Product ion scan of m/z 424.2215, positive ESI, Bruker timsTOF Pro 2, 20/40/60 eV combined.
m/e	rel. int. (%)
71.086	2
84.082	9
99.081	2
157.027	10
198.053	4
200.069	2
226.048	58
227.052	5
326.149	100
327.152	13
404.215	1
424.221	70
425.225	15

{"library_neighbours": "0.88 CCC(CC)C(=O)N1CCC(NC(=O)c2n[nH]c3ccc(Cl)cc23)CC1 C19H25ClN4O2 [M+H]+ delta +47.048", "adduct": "[M+H]+", "formula": "C22H28F3N3O2", "smiles": "CCC(CC)C(=O)N1CCC(NC(=O)c2cc3cc(C(F)(F)F)ccc3n2C)CC1"}
